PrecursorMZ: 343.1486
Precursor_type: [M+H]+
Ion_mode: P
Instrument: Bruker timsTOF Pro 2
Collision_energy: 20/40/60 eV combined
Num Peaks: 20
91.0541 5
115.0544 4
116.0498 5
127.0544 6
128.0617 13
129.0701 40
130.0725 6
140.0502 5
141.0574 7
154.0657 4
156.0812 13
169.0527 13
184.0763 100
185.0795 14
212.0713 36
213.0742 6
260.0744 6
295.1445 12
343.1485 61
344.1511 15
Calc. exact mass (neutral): 342.1402. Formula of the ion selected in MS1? C19H23N2O2S+. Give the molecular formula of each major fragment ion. 295.1445 C18H19N2O2+, 212.0713 C13H10NO2+, 184.0763 C12H10NO+, 169.0527 C11H7NO+, 156.0812 C11H10N+, 141.0574 C10H7N+, 140.0502 C10H6N+, 91.0541 C7H7+. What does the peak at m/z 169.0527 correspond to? C11H7NO+. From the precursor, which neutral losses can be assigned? CH4S (methanethiol) to 295.1445. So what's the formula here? C19H22N2O2S. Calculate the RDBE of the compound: 10. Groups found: amide; thioether; benzene ring; pyridine; piperidine. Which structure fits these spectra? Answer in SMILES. C1CN(C(=O)c2ccc(Oc3cccc(C)c3)cn2)CCC1SC.
